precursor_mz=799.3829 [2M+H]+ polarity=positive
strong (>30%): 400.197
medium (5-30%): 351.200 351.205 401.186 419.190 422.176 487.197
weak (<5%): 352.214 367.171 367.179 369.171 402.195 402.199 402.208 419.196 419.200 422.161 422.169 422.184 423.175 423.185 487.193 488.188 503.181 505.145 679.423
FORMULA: C21H23F2N5O
INSTRUMENT: Bruker timsTOF Pro 2
COLLISION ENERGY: 20 eV
CCS: 282.9
